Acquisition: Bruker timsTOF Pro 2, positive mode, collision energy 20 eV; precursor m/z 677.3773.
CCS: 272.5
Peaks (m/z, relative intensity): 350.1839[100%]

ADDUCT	[2M+Na]+
FORMULA	C19H25N3O2
FRAGMENTS	350.1839 C19H25N3NaO2+
